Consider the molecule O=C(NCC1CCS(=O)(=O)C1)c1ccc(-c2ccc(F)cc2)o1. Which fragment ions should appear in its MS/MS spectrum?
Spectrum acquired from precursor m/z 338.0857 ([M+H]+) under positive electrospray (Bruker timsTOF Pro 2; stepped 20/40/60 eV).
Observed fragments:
strong (>30%): 133.045 [C9H6F+] 189.035 [C11H6FO2+]
medium (5-30%): 163.056 [C10H8FO+] 338.086 [C16H17FNO4S+]
weak (<5%): 176.037 [C6H10NO3S+]
